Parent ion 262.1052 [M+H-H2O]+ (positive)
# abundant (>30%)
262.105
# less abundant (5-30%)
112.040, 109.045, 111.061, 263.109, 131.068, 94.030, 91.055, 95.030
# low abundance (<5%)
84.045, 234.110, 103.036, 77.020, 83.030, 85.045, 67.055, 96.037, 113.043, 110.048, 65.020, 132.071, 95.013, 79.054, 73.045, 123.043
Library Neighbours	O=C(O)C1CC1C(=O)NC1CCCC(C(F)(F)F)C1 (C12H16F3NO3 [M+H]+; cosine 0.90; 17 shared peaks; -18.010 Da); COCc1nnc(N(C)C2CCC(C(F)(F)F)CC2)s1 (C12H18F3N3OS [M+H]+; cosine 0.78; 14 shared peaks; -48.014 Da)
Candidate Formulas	C12H16F3NO3 (+0.9 ppm), C10H13N7O3 (+1.8 ppm), C9H17F4NO4 (-3.2 ppm); 22 CHNOPSFCl formulas within 10 ppm
Formula	C12H16F3NO3
Fragments	234.110 C11H15F3NO+; 131.068 C7H9F2+; 112.040 C5H6NO2+; 109.045 C7H6F+; 84.045 C4H6NO+
Rdbe	4
Smiles	O=C(O)C1CC1C(=O)NC(C1CCCC1)C(F)(F)F
Instrument	Bruker timsTOF Pro 2
Collision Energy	20/40/60 eV combined
Ccs	153.6
